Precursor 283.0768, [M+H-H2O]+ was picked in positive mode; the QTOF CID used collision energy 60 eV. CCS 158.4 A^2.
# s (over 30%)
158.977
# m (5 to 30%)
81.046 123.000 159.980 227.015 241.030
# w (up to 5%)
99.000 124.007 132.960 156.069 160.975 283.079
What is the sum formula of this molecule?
C14H18Cl2N2O
Structural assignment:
NCC1CCCCN1C(=O)Cc1c(Cl)cccc1Cl
